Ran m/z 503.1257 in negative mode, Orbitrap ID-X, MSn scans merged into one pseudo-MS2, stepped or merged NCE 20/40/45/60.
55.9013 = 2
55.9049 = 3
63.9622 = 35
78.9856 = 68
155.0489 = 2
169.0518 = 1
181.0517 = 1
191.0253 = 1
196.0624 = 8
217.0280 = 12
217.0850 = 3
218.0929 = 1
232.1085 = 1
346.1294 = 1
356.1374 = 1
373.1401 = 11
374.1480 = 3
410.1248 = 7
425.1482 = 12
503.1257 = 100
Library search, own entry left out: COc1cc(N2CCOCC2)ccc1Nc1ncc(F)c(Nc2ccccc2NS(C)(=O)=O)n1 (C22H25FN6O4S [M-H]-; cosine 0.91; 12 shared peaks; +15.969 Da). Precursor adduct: [M-H]-. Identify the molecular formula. C22H25ClN6O4S. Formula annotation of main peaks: 425.1482 C21H22ClN6O2-; 78.9856 CH3O2S-; 63.9622 O2S-. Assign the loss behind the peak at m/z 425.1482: CH2O2S. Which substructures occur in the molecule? methoxy, aniline nitrogen, sulfonamide, benzene ring, morpholine, pyrimidine, aryl chloride. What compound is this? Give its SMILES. N(c1ccccc1NS(C)(=O)=O)c1nc(Nc2ccc(N3CCOCC3)cc2OC)ncc1Cl.
